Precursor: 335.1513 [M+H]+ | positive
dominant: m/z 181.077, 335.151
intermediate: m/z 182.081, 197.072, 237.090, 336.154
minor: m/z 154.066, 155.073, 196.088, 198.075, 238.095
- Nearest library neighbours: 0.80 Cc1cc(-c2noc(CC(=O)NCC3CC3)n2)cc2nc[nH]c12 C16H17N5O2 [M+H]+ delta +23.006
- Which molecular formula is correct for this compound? C19H18N4O2
- Rings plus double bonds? 13
- Deduced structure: n1cc(-c2noc(C3(C)CCNC(=O)C3)n2)ccc1-c1ccccc1
- Instrument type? Bruker timsTOF Pro 2
- Energy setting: 20/40/60 eV combined
- Collision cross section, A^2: 187.1
